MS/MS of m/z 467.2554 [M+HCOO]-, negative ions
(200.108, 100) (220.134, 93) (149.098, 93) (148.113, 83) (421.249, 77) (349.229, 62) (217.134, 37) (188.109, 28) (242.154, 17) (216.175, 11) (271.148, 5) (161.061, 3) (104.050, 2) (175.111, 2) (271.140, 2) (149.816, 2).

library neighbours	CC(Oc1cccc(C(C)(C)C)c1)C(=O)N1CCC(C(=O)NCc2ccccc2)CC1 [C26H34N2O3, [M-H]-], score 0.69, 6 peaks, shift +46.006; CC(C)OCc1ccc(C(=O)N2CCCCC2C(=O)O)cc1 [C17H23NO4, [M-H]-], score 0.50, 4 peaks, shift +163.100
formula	C26H34N2O3
fragments	421.249 C26H33N2O3-, 220.134 C13H18NO2-, 200.108 C13H14NO-, 149.098 C10H13O-, 148.113 C10H14N-
smiles	Cc1cc(OC(C)C(=O)N2CCC(C(=O)NCc3ccccc3)CC2)ccc1C(C)C
name	N-benzyl-1-{2-[3-methyl-4-(propan-2-yl)phenoxy]propanoyl}piperidine-4-carboxamide
instrument	Bruker timsTOF Pro 2
collision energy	40 eV
ccs	220.2
